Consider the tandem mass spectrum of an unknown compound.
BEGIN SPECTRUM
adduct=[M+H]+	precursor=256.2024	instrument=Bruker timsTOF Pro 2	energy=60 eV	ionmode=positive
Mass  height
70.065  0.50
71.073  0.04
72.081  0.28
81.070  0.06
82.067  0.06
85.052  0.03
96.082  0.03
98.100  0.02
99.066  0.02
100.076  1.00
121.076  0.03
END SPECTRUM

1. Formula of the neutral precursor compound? C13H25N3O2
2. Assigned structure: CN1CCCC(CNC(=O)C2COCCN2C)C1
